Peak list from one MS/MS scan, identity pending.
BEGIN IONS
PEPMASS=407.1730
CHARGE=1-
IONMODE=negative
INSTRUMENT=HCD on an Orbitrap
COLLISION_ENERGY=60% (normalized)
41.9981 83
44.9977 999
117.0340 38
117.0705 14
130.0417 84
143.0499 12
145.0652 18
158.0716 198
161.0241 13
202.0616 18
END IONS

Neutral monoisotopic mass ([M+HCOO]-): 407.1730 - 44.9982 = 362.1748 Da
34 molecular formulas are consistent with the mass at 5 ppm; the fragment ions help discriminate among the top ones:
C14H22N10S -0.5 ppm, 100%
C21H22N4O2 +1.4 ppm, 100%
C18H23FN4O3 -1.7 ppm, 100%
C11H20F2N10O2 +2.5 ppm, 100%
C16H23ClN8 +3.8 ppm, 100%
C14H22N10S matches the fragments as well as C21H22N4O2; still, the formula is C21H22N4O2 (+1.4 ppm, RDBE 13).
Major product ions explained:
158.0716 C9H8N3-, loss of C13H15NO4
117.0340 C8H5O-, loss of C14H18N4O3
41.9981 CNO-, loss of C21H23N3O3; cyanate
Fragment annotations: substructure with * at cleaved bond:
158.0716 *c1cn(C)nc1-c1cccnc1
Pretty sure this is Cn1cc(C(=O)NCC2(C(O)c3ccccc3)CC2)c(-c2cccnc2)n1 - formula checks out as C21H22N4O2.
